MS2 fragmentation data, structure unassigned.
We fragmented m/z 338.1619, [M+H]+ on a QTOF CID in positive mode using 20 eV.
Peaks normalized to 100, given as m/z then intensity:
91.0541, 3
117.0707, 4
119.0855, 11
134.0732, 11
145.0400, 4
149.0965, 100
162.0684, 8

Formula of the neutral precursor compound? C18H19N5O2. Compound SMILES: COc1ccc(C)cc1C(C)NC(=O)c1ccccc1-n1cnnn1. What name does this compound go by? N-[1-(2-methoxy-5-methylphenyl)ethyl]-2-(1H-1,2,3,4-tetrazol-1-yl)benzamide.
